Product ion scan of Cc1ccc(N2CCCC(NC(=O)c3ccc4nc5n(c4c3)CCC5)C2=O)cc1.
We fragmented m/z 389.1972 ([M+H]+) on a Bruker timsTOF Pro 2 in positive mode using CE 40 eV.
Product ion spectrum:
dominant, >30%: 202.0984 | intermediate, 5-30%: 160.1128 / 185.0718 / 389.1980
Ion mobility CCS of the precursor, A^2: 212.0
